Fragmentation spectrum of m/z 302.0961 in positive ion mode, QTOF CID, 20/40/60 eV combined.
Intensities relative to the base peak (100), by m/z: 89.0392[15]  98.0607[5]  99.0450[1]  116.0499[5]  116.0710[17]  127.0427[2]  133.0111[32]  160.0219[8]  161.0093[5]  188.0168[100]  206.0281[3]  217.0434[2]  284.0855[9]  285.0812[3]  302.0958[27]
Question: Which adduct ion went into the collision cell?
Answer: [M+H]+
Question: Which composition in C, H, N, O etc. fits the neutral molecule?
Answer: C15H15N3O2S
Question: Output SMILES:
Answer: NC(=O)CC1CN(C(=O)c2ncsc2-c2ccccc2)C1
Question: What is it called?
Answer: 2-[1-(5-phenyl-1,3-thiazole-4-carbonyl)azetidin-3-yl]acetamide
